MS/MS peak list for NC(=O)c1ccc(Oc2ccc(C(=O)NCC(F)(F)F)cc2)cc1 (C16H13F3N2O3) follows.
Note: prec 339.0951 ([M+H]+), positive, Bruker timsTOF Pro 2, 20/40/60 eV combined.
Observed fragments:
m/z,Int.,ion
106.0102,25,C3H2F2NO+
115.0547,12,
141.0702,21,C11H9+
153.0700,16,C12H9+
171.0809,13,C12H11O+
240.0669,12,C14H10NO3+
322.0692,43,C16H11F3NO3+
339.0961,100,C16H14F3N2O3+
Collision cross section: 189.1
